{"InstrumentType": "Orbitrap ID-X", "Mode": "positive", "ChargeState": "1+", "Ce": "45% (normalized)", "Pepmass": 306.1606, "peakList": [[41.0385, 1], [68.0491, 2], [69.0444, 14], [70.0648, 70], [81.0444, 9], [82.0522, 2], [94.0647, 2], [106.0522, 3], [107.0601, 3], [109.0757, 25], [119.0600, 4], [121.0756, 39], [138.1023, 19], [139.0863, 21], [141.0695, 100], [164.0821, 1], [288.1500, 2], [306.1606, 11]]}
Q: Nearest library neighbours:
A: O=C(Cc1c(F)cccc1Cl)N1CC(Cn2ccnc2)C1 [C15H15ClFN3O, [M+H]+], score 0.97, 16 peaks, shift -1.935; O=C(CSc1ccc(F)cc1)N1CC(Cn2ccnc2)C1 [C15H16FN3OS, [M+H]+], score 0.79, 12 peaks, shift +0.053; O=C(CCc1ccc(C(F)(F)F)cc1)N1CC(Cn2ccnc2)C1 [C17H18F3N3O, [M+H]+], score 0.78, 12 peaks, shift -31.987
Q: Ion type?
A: [M+H]+
Q: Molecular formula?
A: C19H19N3O
Q: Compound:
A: 1-{3-[(1H-imidazol-1-yl)methyl]azetidin-1-yl}-2-(naphthalen-1-yl)ethan-1-one
Q: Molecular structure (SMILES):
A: O=C(Cc1cccc2ccccc12)N1CC(Cn2ccnc2)C1
